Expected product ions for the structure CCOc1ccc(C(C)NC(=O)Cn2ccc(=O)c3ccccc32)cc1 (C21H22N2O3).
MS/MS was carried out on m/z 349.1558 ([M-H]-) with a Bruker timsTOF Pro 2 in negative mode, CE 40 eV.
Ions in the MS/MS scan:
large	158.061, 157.053, 144.046, 128.051
medium	130.066, 102.036
small	77.040
CCS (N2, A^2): 191.5
